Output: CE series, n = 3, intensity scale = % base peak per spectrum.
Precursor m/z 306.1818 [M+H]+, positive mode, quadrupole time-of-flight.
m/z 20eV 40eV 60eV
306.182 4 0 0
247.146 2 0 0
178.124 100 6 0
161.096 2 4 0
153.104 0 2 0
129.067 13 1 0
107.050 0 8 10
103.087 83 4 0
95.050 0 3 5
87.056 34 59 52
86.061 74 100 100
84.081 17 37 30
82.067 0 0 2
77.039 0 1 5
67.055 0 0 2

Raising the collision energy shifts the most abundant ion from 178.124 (C11H16NO+) to 86.061 (C4H8NO+).
Question: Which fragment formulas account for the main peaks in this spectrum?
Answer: 178.124 C11H16NO+, 129.067 C5H9N2O2+, 107.050 C7H7O+, 103.087 C4H11N2O+, 87.056 C3H7N2O+, 86.061 C4H8NO+, 84.081 C5H10N+
Question: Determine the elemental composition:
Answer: C16H23N3O3
Question: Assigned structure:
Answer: CC(=O)NCCNC(=O)NC1CCCC1Oc1ccccc1
